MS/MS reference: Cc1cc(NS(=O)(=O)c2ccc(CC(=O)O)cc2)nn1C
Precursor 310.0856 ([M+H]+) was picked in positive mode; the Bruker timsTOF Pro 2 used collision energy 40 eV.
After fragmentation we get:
M/Z	RA	label
81.0450	3	C4H5N2+
83.0605	8	C4H7N2+
110.0717	82	C5H8N3+
111.0796	100
157.0765	4
158.0843	4
198.1040	5
203.0820	18
244.1083	2
CCS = 174.2
